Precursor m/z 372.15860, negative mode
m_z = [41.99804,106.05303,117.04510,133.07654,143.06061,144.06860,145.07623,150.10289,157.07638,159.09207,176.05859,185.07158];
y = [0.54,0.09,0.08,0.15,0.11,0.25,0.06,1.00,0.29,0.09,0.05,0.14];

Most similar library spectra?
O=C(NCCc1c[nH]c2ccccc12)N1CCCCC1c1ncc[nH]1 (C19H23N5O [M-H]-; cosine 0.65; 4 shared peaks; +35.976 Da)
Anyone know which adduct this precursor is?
[M+Cl]-
Candidate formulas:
C19H23N5O (-3.1 ppm), C13H28ClN5O3 (+3.4 ppm), C19H28FNOS (+4.8 ppm); 12 CHNOPSFCl formulas within 5 ppm
MolecularFormula:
C19H23N5O
Fragment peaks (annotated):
185.07158 C11H9N2O-, 157.07638 C10H9N2-, 150.10289 C8H12N3-, 144.06860 C9H8N2-, 143.06061 C9H7N2-, 133.07654 C8H9N2-, 106.05303 C6H6N2-, 41.99804 CNO-
Key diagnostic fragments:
41.99804 = cyanate
Tentative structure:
CCc1nc2ccccc2n1CC(=O)N1CCCCC1c1ncc[nH]1
Instrument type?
Orbitrap ID-X
CE:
NCE 60
